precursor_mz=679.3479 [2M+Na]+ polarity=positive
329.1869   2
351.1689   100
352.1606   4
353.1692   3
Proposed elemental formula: C19H24N2O3
Precursor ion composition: C38H48N4NaO6+
Which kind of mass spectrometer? Bruker timsTOF Pro 2
Collision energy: 20 eV
CCS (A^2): 246.6
